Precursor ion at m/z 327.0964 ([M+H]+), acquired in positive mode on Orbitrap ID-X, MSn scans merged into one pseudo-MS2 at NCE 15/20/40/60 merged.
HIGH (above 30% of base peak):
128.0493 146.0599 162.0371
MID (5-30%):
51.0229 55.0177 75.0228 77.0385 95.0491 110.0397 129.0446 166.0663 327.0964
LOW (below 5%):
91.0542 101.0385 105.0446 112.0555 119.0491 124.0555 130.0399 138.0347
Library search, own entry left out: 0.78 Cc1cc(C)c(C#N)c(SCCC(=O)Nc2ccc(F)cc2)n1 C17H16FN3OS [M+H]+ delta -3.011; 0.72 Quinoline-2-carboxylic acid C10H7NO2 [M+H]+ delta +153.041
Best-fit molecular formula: C18H15FN2OS
Top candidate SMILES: O=C(CCSc1ccc2ccccc2n1)Nc1ccc(F)cc1
